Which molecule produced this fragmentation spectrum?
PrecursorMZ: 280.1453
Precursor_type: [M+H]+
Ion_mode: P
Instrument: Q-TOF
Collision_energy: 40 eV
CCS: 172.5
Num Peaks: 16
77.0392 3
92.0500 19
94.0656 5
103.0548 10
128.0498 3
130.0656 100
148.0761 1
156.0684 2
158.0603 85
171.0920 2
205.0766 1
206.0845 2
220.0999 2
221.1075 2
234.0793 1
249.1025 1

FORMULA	C17H17N3O
NAME	N,1-dimethyl-N-[(pyridin-3-yl)methyl]-1H-indole-4-carboxamide
SMILES	CN(Cc1cccnc1)C(=O)c1cccc2c1ccn2C
